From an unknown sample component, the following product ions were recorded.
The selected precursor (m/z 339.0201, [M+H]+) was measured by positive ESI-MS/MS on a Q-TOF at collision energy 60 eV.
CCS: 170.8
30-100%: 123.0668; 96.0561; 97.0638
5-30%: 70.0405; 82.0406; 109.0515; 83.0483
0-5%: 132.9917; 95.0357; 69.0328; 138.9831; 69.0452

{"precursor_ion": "C10H10F3N4O2S2+", "formula": "C10H9F3N4O2S2", "name": "7-{[5-(trifluoromethyl)thiophen-2-yl]sulfonyl}-5H,6H,7H,8H-[1,2,4]triazolo[4,3-a]pyrazine", "smiles": "O=S(=O)(c1ccc(C(F)(F)F)s1)N1CCn2cnnc2C1"}
